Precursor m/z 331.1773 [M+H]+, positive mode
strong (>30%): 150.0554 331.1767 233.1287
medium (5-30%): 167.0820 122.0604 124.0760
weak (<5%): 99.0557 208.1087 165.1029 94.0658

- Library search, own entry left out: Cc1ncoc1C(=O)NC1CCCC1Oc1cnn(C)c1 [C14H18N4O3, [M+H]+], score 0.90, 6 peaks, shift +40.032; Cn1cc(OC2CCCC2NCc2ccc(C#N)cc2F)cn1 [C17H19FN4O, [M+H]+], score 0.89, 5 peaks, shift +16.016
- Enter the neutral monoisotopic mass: 330.1692
- Which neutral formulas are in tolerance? C10H22N10OS (+0.4 ppm), C15H27N2O4P (-2.5 ppm), C17H22N4O3 (+2.5 ppm), C10H19FN10O2 (+7.2 ppm), C12H20F2N8O (-8.5 ppm); 39 CHNOPSFCl formulas within 10 ppm
- Molecular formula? C17H22N4O3
- Molecular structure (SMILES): Cc1nc(C2CC2)oc1C(=O)NC1CCCC1Oc1cnn(C)c1
- Assigned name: 2-cyclopropyl-4-methyl-N-[(1S,2R)-2-[(1-methyl-1H-pyrazol-4-yl)oxy]cyclopentyl]-1,3-oxazole-5-carboxamide
- Instrument: Bruker timsTOF Pro 2
- CE: 20 eV
- Collision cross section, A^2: 182.5
